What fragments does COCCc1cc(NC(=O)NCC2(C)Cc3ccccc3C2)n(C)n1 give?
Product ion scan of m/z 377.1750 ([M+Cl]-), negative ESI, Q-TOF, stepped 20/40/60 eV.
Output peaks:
strong (>30%): 154.099 341.198
medium (5-30%): 139.076 155.091
weak (<5%): 94.048
